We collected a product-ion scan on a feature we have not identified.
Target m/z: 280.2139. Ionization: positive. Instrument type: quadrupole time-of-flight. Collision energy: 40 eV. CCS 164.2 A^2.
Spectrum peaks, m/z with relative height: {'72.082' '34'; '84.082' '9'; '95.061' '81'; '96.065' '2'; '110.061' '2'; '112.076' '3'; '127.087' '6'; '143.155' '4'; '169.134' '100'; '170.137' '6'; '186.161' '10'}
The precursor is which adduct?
[M+H]+
Monoisotopic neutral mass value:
279.2059
Molecular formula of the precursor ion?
C14H26N5O+
For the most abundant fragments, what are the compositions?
169.134 C9H17N2O+, 95.061 C5H7N2+, 72.082 C4H10N+
Composition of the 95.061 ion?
C5H7N2+
If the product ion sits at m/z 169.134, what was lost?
C5H9N3
Which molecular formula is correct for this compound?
C14H25N5O
Rings/DBs:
5
Groups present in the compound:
tertiary amine, urea, pyrrolidine, pyrazole
Putative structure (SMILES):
CCN(C)CC1CCN(C(=O)NC(C)c2cn[nH]c2)C1
